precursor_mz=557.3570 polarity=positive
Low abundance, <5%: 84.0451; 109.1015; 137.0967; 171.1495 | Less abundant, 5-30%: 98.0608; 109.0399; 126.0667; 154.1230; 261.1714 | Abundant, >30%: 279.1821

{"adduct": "[2M+H]+", "neutral_mass": "278.1743", "formula": "C14H22N4O2", "fragments": "279.1821 C14H23N4O2+; 261.1714 C14H21N4O+; 109.0399 C5H5N2O+", "rdbe": "6", "smiles": "Cc1c[nH]nc1C(=O)NC1CCC(=O)NC1C(C)(C)C", "instrument": "Bruker timsTOF Pro 2", "collision_energy": "20/40/60 eV combined", "ccs": "236.7"}
